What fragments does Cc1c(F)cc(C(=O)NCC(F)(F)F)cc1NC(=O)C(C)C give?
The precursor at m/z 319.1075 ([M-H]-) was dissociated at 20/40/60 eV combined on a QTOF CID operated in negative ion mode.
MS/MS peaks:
- intense, >30%: 319.1089 [C14H15F4N2O2-]
- moderate, 5-30%: 299.1012 [C14H14F3N2O2-] 124.0573 [C7H7FN-] 249.0651 259.0887 [C14H12FN2O2-] 194.0981 189.0469 [C10H6FN2O-] 177.0467 [C9H6FN2O-]
